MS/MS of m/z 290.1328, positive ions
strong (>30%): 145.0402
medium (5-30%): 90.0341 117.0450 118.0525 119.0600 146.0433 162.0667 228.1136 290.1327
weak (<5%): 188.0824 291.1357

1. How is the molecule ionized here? [M+H]+
2. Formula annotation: C15H19N3OS
3. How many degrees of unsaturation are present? 8
4. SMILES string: CCSC1CCC(NC(=O)c2ccc3[nH]cnc3c2)C1
5. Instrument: Bruker timsTOF Pro 2
6. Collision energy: 20/40/60 eV combined
7. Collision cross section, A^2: 179.0
